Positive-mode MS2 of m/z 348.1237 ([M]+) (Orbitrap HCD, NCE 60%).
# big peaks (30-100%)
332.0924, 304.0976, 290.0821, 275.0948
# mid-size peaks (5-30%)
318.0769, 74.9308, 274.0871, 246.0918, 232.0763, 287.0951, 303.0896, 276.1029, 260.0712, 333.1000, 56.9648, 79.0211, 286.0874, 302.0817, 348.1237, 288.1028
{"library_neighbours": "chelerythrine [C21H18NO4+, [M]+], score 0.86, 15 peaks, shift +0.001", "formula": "C21H18NO4+", "class": "Benzoquinolines", "np_class": "Alkaloids; Tyrosine alkaloids", "groups": "methoxy, benzene ring, pyridine", "name": "Nitidine", "smiles": "COc1cc2c[n+](C)c3c4cc5c(cc4ccc3c2cc1OC)OCO5"}
